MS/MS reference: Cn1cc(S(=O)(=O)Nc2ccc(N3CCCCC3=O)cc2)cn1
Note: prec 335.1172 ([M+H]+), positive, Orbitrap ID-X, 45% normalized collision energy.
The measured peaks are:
189.1021 : 100 <C11H13N2O+> | 82.0647 : 98 <C5H8N+> | 190.1099 : 42 <C11H14N2O+> | 146.0960 : 27 <C10H12N+> | 55.0539 : 10 <C4H7+> | 161.1070 : 9 <C10H13N2+> | 144.0804 : 7 <C10H10N+> | 108.0439 : 7 | 335.1181 : 6 <C15H19N4O3S+> | 120.0439 : 5 <C7H6NO+> | 162.1149 : 5 <C10H14N2+> | 131.0726 : 4 <C9H9N+>
